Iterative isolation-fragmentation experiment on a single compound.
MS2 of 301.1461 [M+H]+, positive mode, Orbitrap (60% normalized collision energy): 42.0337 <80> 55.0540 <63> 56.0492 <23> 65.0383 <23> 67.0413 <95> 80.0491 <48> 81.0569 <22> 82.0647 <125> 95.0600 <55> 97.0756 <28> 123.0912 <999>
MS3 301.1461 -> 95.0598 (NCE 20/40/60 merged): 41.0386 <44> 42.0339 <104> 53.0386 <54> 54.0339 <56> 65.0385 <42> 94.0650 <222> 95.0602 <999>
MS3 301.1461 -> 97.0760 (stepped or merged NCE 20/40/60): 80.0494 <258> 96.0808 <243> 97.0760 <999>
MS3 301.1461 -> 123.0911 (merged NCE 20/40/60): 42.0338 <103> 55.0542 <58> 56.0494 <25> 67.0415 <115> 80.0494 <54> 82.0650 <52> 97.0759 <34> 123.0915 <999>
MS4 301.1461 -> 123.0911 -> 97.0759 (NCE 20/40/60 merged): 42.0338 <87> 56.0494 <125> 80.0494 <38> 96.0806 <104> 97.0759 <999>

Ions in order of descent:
C16H18FN4O+ -(C11H11FN2O)-> C5H7N2+
C16H18FN4O+ -(C11H9FN2O)-> C5H9N2+
C16H18FN4O+ -(C9H7FN2O)-> C7H11N2+ -(C2H2)-> C5H9N2+
Proposed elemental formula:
C16H17FN4O
Tentative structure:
Cc1cc(C)n(C(C)c2nc(-c3ccc(F)c(C)c3)no2)n1
